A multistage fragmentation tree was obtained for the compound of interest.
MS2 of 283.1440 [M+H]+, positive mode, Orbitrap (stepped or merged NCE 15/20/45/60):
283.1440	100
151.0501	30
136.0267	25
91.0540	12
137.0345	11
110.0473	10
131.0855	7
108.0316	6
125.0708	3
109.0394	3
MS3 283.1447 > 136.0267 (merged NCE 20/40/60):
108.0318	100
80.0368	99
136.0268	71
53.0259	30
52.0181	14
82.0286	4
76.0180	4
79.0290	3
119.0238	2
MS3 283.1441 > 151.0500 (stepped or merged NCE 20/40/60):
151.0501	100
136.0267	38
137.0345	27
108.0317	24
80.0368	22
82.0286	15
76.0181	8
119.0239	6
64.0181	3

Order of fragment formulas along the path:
C17H19N2O2+ -(C11H15)-> C6H4N2O2+
C17H19N2O2+ -(C10H12)-> C7H7N2O2+
{"formula": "C17H18N2O2", "smiles": "COc1ccc(NC(=O)C(c2ccccc2)C2CC2)cn1"}
